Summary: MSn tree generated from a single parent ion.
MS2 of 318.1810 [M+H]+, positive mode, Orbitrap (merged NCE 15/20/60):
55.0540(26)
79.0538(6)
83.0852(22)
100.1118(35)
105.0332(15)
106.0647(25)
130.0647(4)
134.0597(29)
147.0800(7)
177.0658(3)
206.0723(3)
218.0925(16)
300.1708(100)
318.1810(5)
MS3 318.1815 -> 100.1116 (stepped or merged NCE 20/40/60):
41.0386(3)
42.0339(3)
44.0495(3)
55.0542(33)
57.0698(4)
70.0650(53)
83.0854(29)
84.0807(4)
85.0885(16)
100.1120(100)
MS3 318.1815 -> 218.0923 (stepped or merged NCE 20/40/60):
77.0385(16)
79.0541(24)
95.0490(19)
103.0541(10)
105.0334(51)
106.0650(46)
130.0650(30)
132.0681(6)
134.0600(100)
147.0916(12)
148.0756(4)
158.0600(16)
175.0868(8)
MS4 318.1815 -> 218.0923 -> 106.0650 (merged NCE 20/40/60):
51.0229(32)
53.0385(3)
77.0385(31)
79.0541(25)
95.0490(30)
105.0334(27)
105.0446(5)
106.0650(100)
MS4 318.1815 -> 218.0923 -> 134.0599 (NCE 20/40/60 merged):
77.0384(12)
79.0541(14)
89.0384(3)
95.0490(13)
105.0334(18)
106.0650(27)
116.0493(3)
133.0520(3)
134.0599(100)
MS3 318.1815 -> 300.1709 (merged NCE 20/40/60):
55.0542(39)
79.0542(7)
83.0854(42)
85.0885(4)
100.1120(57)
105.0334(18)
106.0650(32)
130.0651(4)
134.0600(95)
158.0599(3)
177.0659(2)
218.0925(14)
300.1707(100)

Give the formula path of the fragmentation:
C17H24N3O3+ -(C11H10N2O3)-> C6H14N+
C17H24N3O3+ -(C6H12O)-> C11H12N3O2+ -(C4H4N2O2)-> C7H8N+
C17H24N3O3+ -(H2O)-> C17H22N3O2+
formula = C17H23N3O3
name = 3-(3-hydroxy-2,3-dimethylbutan-2-yl)-1-(3-methyl-5-phenyl-1,2-oxazol-4-yl)urea
smiles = Cc1noc(-c2ccccc2)c1NC(=O)NC(C)(C)C(C)(C)O
